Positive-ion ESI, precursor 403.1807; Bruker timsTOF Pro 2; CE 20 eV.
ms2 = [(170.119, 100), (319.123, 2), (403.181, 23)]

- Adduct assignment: [M+H]+
- What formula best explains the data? C20H26N4O3S
- Formula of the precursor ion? C20H27N4O3S+
- Give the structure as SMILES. Cc1ccc(CNC(=O)c2nnc(CN3CCOC4(CCCOC4)C3)s2)cc1
